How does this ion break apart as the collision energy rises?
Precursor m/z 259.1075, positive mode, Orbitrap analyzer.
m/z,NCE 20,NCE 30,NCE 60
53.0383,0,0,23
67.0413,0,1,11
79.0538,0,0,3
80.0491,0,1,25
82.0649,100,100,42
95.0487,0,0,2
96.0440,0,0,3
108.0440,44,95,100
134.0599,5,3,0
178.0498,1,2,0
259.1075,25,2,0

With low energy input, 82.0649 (C5H8N+) is the prominent product ion; with high energy input, 108.0440 (C6H6NO+) is.
Adduct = [M+H]+
Formula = C14H14N2O3
Smiles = Cc1cc(NC(=O)c2cccn2C)ccc1C(=O)O
